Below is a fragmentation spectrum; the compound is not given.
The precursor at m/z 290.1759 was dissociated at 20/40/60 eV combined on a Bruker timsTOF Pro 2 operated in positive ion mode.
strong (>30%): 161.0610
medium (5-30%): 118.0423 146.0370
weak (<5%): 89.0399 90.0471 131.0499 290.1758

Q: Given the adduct [M+H]+, what is the neutral mass? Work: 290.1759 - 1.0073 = 289.1686 Da.
12 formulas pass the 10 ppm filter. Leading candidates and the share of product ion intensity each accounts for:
C10H23N7OS +0.5 ppm, 73%
C17H23NO3 +2.9 ppm, 100%
C7H21F2N7O3 +4.3 ppm, 72%
C12H24ClN5O +5.8 ppm, 96%
Highest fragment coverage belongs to C17H23NO3, which deviates by +2.9 ppm and has RDBE 7.
Top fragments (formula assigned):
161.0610 C10H9O2+, loss of C7H15NO
146.0370 C9H6O2+, loss of C8H18NO
118.0423 C8H6O+, loss of C9H18NO2
Matched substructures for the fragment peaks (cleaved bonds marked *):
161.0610 *Cc1cc2cc(OC)ccc2o1
146.0370 *c1cc2cc(OC)ccc2o1
118.0423 *c1ccc2oc(*)cc2c1
Structure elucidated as COc1ccc2oc(CN3CCCC(CCO)C3)cc2c1; its formula is C17H23NO3.
